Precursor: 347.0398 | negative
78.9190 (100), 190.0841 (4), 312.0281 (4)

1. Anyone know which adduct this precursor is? [M-H]-
2. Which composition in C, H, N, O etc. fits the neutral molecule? C16H17BrN2O2
3. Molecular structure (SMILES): CCc1ccc(C(CO)NC(=O)c2ncccc2Br)cc1
4. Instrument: Bruker timsTOF Pro 2
5. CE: 20 eV
6. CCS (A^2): 178.5
